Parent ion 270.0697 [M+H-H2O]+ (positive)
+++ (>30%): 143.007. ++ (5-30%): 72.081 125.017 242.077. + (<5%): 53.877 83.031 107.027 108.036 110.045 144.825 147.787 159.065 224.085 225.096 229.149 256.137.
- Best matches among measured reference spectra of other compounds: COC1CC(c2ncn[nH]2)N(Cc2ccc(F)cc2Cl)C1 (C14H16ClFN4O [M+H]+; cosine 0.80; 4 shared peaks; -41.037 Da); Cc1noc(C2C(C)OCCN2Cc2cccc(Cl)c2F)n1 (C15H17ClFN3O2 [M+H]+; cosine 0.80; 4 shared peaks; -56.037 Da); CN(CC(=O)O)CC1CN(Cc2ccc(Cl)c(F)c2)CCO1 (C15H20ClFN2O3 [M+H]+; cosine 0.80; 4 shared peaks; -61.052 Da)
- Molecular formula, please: C13H15ClFNO3
- What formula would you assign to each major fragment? 242.077 C12H14ClFNO+; 143.007 C7H5ClF+; 72.081 C4H10N+
- Neutral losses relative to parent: CO (carbon monoxide) to 242.077
- Groups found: carboxylic acid, amide, benzene ring, aryl fluoride, aryl chloride
- 2D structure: CC(C)(CNC(=O)Cc1c(F)cccc1Cl)C(=O)O
- Molecule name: 3-[2-(2-chloro-6-fluorophenyl)acetamido]-2,2-dimethylpropanoic acid
- Which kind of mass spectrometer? Bruker timsTOF Pro 2
- CE: stepped 20/40/60 eV
- CCS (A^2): 158.7
